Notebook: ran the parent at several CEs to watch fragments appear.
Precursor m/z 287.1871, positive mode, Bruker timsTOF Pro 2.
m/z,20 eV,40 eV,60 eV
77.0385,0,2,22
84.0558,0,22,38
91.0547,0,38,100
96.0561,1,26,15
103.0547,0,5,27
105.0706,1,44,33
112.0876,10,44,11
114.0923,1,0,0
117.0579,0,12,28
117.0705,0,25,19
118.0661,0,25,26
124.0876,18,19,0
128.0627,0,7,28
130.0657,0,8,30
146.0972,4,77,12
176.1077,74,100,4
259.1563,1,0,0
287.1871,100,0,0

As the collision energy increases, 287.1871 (C16H23N4O+) gives way to 91.0547 (C7H7+) as the dominant ion.
Precursor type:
[M+H]+
Peak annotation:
176.1077 C11H14NO+, 146.0972 C10H12N+, 130.0657 C9H8N+, 128.0627 C10H8+, 124.0876 C6H10N3+, 118.0661 C8H8N+, 117.0705 C9H9+, 117.0579 C8H7N+
Elemental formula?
C16H22N4O
Molecular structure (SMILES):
c1(CN2CCOC(c3ccccc3)C2)c(C)nnn1CC
Best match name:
4-[(1-ethyl-4-methyl-1H-1,2,3-triazol-5-yl)methyl]-2-phenylmorpholine
